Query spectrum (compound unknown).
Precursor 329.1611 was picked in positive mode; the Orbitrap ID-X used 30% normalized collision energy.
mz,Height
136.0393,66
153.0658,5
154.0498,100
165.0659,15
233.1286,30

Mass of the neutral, [M+H]+ basis: 329.1611 - 1.0073 = 328.1538 Da
We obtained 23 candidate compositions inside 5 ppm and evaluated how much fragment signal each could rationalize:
C17H20N4O3 +0.9 ppm, 100%
C14H21FN4O4 -2.6 ppm, 100%
C12H21ClN8O +3.5 ppm, 100%
Coverage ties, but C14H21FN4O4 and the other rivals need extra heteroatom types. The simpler C17H20N4O3 is right (+0.9 ppm; RDBE 10).
So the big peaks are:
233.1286 C13H17N2O2+, loss of C4H4N2O
165.0659 C8H9N2O2+, loss of C9H12N2O
153.0658 C7H9N2O2+, loss of C10H12N2O
136.0393 C7H6NO2+, loss of C10H15N3O
Possible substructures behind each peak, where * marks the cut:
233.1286 *CC1CCN(C(=O)c2cccn(C)c2=O)CC1
153.0658 *N(*)C(=O)c1cccn(C)c1=O
136.0393 *C(=O)c1cccn(C)c1=O
Note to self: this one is Cn1cccc(C(=O)N2CCC(COc3ncccn3)CC2)c1=O, C17H20N4O3.
